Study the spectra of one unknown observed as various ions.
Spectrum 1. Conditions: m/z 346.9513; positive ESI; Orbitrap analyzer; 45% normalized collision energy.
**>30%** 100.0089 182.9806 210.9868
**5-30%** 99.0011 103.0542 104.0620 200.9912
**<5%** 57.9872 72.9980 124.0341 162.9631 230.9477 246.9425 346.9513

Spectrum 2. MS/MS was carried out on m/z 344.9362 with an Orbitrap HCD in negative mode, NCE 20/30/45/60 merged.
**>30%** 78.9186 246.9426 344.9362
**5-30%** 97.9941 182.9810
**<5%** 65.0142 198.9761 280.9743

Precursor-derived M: 345.9440 from 346.9513 as [M+H]+, 345.9435 from 344.9362 as [M-H]-.
1. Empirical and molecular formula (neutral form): C11H11BrN2O2S2
2. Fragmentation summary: from the [M+H]+ precursor, 182.9806 C8H8Br+, 104.0620 C8H8+, 103.0542 C8H7+, 100.0089 C3H4N2S+, 99.0011 C3H3N2S+
3. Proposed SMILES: Cc1cc(S(=O)(=O)Nc2nccs2)c(C)cc1Br
